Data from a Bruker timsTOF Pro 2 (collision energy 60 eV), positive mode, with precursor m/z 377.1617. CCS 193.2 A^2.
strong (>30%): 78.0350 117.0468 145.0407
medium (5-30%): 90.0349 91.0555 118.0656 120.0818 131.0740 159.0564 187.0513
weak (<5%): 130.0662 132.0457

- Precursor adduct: [M+H]+
- What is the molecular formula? C21H20N4O3
- Note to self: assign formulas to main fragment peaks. 187.0513 C10H7N2O2+; 145.0407 C8H5N2O+; 120.0818 C8H10N+; 118.0656 C8H8N+; 117.0468 C7H5N2+; 91.0555 C7H7+; 90.0349 C6H4N+; 78.0350 C5H4N+
- Output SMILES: Cc1ccc(N2CCC(NC(=O)c3c(-c4ccccn4)noc3C)C2=O)cc1
